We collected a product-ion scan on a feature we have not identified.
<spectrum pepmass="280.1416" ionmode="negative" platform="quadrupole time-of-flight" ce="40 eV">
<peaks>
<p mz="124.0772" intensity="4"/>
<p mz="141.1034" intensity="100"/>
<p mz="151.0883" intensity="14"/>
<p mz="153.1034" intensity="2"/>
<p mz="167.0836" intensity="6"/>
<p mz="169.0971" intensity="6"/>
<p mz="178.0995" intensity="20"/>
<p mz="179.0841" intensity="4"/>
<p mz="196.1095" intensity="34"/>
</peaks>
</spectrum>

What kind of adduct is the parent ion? [M-H]-. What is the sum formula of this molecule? C12H19N5O3. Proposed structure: n1cn(C)c(=O)n1CC(=O)NC1(C(N)=O)CCCCC1.
